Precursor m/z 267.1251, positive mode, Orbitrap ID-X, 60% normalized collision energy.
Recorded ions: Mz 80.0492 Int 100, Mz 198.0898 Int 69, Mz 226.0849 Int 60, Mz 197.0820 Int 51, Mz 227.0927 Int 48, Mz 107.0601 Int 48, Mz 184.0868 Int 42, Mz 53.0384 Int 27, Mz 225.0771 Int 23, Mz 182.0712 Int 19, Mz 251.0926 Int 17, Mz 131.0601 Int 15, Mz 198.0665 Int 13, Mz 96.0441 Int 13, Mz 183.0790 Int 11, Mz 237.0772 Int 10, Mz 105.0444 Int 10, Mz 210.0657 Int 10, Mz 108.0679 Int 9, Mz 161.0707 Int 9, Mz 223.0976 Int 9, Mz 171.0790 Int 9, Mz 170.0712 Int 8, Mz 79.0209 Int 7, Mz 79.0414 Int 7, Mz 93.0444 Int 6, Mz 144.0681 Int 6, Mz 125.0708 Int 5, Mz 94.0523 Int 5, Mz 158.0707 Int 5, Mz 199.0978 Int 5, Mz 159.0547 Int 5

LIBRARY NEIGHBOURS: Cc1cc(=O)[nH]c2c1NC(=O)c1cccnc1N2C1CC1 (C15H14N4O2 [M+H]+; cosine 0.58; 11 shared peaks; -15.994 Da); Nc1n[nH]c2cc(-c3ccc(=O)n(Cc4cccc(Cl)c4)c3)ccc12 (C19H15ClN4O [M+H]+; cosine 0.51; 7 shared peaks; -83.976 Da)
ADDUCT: [M+H]+
NEUTRAL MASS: 266.1168
CANDIDATE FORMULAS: C12H15FN4O2 (-0.3 ppm), C7H16ClFN8 (+2.9 ppm), C15H14N4O (+4.0 ppm), C11H19FO6 (+4.7 ppm); 10 CHNOPSFCl formulas within 5 ppm
FORMULA: C15H14N4O
FRAGMENTS: 226.0849 C12H10N4O+; 198.0898 C11H10N4+; 80.0492 C5H6N+
CLASS: Organic nitrogen compounds > Organonitrogen compounds > Amines
SMILES: c1cc(C)c2c(n1)N(C1CC1)c1ncccc1C(=O)N2
NAME: 2-cyclopropyl-7-methyl-2,4,9,15-tetrazatricyclo[9.4.0.03,8]pentadeca-1(15),3(8),4,6,9,11,13-heptaen-10-ol
